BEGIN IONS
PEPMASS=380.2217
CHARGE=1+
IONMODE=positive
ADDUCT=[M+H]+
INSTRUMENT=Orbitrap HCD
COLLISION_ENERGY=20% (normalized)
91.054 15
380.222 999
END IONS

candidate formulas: C24H29NO3 (-0.8 ppm), C17H26FN7O2 (+3.2 ppm), C17H34FN3OS2 (+4.5 ppm); 22 CHNOPSFCl formulas within 5 ppm
formula: C24H29NO3
name: donepezil
smiles: COc1cc2c(cc1OC)C(=O)C(CC1CCN(Cc3ccccc3)CC1)C2
